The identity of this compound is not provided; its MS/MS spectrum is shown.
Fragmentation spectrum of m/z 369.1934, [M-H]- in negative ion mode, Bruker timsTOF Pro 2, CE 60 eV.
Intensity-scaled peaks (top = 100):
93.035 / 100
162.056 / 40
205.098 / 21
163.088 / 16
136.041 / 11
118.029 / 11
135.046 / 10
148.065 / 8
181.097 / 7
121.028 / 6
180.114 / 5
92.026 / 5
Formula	C20H26N4O3
Groups	amide; phenol; benzene ring; piperazine; pyrazole
Name	1-[4-(2-hydroxybenzoyl)piperazin-1-yl]-3-(1,3,5-trimethyl-1H-pyrazol-4-yl)propan-1-one
Smiles	Cc1nn(C)c(C)c1CCC(=O)N1CCN(C(=O)c2ccccc2O)CC1
